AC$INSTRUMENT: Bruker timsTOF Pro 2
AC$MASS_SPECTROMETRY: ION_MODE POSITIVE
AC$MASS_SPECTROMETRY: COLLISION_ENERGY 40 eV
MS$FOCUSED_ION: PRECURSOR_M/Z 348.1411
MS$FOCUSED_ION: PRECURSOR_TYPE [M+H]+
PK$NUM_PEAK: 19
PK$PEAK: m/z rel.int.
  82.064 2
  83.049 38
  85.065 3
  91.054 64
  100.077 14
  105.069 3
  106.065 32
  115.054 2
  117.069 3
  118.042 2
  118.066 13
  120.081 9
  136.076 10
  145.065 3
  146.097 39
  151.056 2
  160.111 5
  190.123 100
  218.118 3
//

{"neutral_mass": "347.1333", "precursor_ion": "C19H20F2NO3+", "fragments": "190.123 C12H16NO+; 146.097 C10H12N+; 136.076 C8H10NO+; 118.066 C8H8N+; 106.065 C7H8N+; 100.077 C5H10NO+; 91.054 C7H7+; 83.049 C5H7O+", "diagnostic_ions": "91.054 = benzyl/tropylium", "formula": "C19H19F2NO3", "rdbe": "10", "groups": "amide; benzene ring; aryl fluoride", "smiles": "c1cccc(C(Oc2ccc(F)c(F)c2)C(=O)NC2CCOCC2)c1"}
